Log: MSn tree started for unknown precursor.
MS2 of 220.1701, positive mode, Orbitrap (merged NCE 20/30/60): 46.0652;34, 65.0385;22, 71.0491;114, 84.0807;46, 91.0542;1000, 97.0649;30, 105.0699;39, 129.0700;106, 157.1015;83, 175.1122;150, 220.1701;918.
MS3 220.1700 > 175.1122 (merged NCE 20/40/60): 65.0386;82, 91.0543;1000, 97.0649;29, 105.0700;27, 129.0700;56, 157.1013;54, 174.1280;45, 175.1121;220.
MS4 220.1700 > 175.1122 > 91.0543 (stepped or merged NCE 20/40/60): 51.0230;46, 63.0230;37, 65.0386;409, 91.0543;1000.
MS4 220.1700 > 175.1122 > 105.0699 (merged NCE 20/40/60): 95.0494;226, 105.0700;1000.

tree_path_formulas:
C14H22NO+ -(C2H7N)-> C12H15O+ -(C5H8O)-> C7H7+
C14H22NO+ -(C2H7N)-> C12H15O+ -(C4H6O)-> C8H9+
So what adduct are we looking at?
[M+H]+
Formula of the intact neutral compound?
C14H21NO
Record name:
Zylofuramine
Suggested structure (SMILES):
C(C)NC(Cc1ccccc1)C1CCCO1
